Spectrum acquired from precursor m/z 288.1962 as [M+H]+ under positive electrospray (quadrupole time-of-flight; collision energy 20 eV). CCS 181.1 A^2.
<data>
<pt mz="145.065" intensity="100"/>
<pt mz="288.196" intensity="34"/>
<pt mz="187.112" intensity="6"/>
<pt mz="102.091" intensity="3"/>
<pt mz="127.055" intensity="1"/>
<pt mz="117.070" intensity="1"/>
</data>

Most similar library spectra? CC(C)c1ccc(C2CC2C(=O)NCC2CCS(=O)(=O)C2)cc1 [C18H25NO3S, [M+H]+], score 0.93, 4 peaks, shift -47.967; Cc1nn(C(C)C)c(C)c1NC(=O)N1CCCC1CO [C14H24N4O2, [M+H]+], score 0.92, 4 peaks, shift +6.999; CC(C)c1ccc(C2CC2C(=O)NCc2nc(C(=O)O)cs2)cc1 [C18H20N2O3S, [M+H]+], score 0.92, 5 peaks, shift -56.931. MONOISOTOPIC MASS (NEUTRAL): 287.1885. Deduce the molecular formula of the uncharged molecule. C18H25NO2. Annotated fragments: 187.112 C13H15O+; 145.065 C10H9O+. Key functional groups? amide; benzene ring. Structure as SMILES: C1C(C(=O)NCC2CCOC2)C1c1ccc(C(C)C)cc1.
